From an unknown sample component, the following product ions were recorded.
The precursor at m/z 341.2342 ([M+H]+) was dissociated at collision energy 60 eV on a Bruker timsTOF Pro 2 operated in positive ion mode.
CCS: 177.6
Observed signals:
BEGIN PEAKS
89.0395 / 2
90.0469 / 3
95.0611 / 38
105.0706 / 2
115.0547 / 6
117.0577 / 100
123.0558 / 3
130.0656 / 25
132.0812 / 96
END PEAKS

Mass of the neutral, [M+H]+ basis: 341.2342 - 1.0073 = 340.2269 Da
Mass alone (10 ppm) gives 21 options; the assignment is C20H28N4O, error +1.8 ppm, RDBE 9.
Product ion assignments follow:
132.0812 C9H10N+, loss of C11H19N3O
130.0656 C9H8N+, loss of C11H21N3O
117.0577 C8H7N+, loss of C12H22N3O
115.0547 C9H7+, loss of C11H22N4O
95.0611 C5H7N2+, loss of C15H22N2O
Fragments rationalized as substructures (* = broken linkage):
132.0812 *C1CCCc2cccnc21
130.0656 *C1CCCc2cccnc21
117.0577 *CCCc1cccnc1*
95.0611 *Cc1cnn(C)c1
Our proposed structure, CCC(CC)N(C(=O)Cc1cnn(C)c1)C1CCCc2cccnc21, matches the formula C20H28N4O.
